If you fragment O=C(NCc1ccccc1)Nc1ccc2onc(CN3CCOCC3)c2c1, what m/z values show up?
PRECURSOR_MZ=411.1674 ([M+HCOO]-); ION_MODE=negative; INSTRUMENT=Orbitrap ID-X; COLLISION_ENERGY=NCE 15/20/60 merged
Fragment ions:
major, over 30%: 365.1613 [C20H21N4O3-]; 265.0851; 132.0324 [C7H4N2O-]
moderate, 5 to 30%: 221.0714; 44.9978
minor, up to 5%: 232.1086 [C12H14N3O2-]
